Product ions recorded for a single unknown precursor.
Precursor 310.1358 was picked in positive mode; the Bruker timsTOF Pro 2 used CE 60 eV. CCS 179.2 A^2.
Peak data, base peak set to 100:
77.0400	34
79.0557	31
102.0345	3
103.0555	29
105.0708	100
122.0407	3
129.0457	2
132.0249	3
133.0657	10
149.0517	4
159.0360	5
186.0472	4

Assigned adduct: [M+H]+. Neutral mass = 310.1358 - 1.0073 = 309.1285 Da.
32 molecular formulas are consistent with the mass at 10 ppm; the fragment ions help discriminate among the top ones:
C15H17F2N3O2 -1.2 ppm, 98%
C18H16FN3O +2.5 ppm, 100%
C16H21FNO2P -2.8 ppm, 93%
C15H20FN3OS -8.4 ppm, 98%
Given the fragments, C18H16FN3O is the most plausible formula (+2.5 ppm; RDBE 12).
Consistent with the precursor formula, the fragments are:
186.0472 C10H5FN3+, loss of C8H12O
159.0360 C9H4FN2+, loss of C9H13NO
133.0657 C9H9O+, loss of C9H8FN3
Confirmed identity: N-[3-(2-fluorophenyl)-1H-pyrazol-4-yl]-2,3-dimethylbenzamide, C18H16FN3O, Cc1cccc(C(=O)Nc2c[nH]nc2-c2ccccc2F)c1C
